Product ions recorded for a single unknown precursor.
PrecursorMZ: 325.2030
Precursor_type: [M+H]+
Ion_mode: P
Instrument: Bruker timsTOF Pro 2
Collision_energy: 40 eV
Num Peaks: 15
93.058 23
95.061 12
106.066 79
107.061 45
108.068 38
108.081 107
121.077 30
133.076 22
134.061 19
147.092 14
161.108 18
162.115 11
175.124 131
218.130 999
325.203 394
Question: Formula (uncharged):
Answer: C19H24N4O
Question: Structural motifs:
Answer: amide; aniline nitrogen; pyridine; piperidine
Question: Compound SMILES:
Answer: CCc1ccnc(C(=O)NCC2CCN(c3ccncc3)CC2)c1
